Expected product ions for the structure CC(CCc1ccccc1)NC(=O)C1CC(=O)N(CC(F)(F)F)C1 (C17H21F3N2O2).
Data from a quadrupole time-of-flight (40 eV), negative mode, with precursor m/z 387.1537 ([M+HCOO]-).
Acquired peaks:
mz|Height|ion
98.025|0.135|C4H4NO2-
202.124|0.208|C13H16NO-
230.119|1.000|C14H16NO2-
242.120|0.022|
Ion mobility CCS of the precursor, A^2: 190.9
